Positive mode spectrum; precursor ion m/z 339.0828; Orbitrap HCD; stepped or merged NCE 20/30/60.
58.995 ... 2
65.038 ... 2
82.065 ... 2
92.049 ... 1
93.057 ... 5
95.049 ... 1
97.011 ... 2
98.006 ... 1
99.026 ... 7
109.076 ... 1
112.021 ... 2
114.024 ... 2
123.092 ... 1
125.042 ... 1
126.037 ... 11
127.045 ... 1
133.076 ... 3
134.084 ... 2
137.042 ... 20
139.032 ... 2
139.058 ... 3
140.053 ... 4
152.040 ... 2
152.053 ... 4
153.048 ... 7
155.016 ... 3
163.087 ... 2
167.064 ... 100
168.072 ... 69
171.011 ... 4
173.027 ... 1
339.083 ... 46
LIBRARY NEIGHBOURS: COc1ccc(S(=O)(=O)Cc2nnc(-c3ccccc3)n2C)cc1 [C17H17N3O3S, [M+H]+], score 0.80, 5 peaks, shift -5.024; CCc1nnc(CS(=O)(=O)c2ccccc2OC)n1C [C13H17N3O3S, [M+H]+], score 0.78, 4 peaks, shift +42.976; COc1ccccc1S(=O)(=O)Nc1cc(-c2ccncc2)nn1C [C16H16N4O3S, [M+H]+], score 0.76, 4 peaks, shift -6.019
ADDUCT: [M+H]+
CANDIDATE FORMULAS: C15H18N2O3S2 (-1.1 ppm), C11H22F3O2PS2 (+1.3 ppm), C13H19ClO8 (-3.9 ppm), C15H21ClF2S2 (+4.1 ppm); 53 CHNOPSFCl formulas within 5 ppm
FORMULA: C15H18N2O3S2
FRAGMENTS: 171.011 C7H7O3S+, 168.072 C8H12N2S+, 167.064 C8H11N2S+, 153.048 C7H9N2S+, 152.053 C8H10NS+, 137.042 C8H9S+, 126.037 C6H8NS+, 99.026 C5H7S+
SMILES: CCc1ccc(C(C)=NNS(=O)(=O)c2ccc(OC)cc2)s1
